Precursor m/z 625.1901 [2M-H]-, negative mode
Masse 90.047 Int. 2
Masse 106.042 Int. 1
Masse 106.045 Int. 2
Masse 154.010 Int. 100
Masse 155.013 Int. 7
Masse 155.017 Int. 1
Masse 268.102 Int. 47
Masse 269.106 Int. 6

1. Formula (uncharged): C14H19NO5S
2. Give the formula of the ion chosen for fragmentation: C28H37N2O10S2-
3. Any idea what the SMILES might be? COC1CCN(S(=O)(=O)c2ccc(CC(=O)O)cc2)CC1
4. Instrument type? Bruker timsTOF Pro 2
5. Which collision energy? 60 eV
6. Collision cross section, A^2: 229.6
